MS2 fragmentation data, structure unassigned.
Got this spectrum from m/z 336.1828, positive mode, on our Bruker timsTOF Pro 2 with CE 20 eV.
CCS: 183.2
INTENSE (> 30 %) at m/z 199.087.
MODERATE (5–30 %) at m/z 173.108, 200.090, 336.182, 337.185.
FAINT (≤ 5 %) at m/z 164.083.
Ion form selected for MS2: [M+H]+
Give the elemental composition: C19H21N5O
functional_groups: amide, benzene ring, pyrrolidine, pyrazole
Which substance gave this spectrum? 5-methyl-1-(3-methylphenyl)-4-[2-(1H-pyrazol-5-yl)pyrrolidine-1-carbonyl]-1H-pyrazole
Structure, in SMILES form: Cc1cccc(-n2ncc(C(=O)N3CCCC3c3ccn[nH]3)c2C)c1
